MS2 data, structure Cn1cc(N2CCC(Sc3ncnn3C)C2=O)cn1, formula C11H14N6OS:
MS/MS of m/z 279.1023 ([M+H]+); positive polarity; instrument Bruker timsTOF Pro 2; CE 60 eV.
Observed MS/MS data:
#M/Z  Rel. Int. [%]
116.028  38
110.072  100
108.056  57
107.049  16
95.061  41
84.056  26
83.061  14
81.045  14
